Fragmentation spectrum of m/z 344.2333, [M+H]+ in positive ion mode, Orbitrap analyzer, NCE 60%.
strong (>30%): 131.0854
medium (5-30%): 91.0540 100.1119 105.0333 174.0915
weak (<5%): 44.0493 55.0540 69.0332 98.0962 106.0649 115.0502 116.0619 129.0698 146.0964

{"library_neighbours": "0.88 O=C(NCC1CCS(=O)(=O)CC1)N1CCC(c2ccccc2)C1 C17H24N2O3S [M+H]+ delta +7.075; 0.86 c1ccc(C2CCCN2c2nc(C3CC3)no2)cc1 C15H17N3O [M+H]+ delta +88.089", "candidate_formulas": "C20H29N3O2 (+0.1 ppm), C15H32F3N3S (-2.6 ppm), C15H30ClN7 (+2.6 ppm), C18H34NO3P (-4.7 ppm); 12 CHNOPSFCl formulas within 5 ppm", "formula": "C20H29N3O2", "smiles": "CC(NC(=O)N1CCCC1c1ccccc1)C(=O)N1CCCCC1C"}
